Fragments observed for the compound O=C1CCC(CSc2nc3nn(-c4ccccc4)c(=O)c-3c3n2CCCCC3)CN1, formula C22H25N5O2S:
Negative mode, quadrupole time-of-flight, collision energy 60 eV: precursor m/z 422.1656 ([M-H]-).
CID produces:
MAJOR (30-100%): 241.019 279.126 209.047 224.070 251.093. MODERATE (5-30%): 225.078 311.100 249.080 237.079 144.048 224.084 257.050 211.063 143.063. MINOR (0-5%): 237.072 210.068 309.079 277.110 282.056 144.057.
CCS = 211.2
